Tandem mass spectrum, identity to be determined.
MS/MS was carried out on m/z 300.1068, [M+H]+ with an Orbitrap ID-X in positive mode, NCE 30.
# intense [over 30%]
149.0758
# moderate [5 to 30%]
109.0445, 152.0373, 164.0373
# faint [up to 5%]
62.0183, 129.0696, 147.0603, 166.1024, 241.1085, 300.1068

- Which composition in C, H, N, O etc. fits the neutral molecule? C14H18FNO3S
- Compound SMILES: CCS(=O)(=O)CC(=O)N1CCCC1c1cccc(F)c1
- Assigned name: 2-(ethanesulfonyl)-1-[2-(3-fluorophenyl)pyrrolidin-1-yl]ethan-1-one
